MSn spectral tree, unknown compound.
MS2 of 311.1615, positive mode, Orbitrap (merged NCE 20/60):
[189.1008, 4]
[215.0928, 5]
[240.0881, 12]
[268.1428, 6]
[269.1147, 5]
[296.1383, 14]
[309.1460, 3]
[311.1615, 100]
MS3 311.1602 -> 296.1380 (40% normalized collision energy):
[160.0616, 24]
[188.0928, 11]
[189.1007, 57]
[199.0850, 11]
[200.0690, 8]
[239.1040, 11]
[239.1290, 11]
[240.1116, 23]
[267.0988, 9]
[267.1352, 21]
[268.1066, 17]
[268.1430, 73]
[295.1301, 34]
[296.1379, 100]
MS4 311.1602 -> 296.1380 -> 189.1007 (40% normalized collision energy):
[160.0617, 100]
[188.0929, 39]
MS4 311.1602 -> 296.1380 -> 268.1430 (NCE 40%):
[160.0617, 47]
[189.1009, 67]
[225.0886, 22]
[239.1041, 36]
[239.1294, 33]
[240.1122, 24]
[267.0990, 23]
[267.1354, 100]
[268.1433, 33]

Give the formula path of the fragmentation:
C16H19N6O+ -(CH3)-> C15H16N6O+ -(C6H5NO)-> C9H11N5+
C16H19N6O+ -(CH3)-> C15H16N6O+ -(CO)-> C14H16N6+
adduct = [M+H]+
formula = C16H18N6O
smiles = COc1ccc(Nc2nc(N3CCCC3)nc3[nH]ncc23)cc1
